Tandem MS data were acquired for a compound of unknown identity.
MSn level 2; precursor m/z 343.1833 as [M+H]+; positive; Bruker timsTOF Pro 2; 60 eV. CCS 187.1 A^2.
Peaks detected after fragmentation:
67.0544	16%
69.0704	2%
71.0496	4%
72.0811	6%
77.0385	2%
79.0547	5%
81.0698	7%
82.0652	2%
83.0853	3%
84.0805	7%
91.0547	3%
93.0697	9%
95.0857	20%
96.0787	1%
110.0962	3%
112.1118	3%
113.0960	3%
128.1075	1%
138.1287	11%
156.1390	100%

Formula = C17H24F2N2O3
Name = N-[4-(difluoromethoxy)phenyl]-2-[3-(2-hydroxyethyl)piperidin-1-yl]propanamide
Smiles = CC(C(=O)Nc1ccc(OC(F)F)cc1)N1CCCC(CCO)C1
